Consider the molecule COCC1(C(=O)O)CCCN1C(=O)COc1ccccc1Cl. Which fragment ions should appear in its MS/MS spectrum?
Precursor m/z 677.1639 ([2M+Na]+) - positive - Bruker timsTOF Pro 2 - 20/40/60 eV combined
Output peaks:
114.092: I = 10, 124.075: I = 3, 136.071: I = 4, 136.075: I = 9, 282.090: I = 10, 296.066: I = 8, 350.076: I = 100
Ion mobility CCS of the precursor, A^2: 247.1
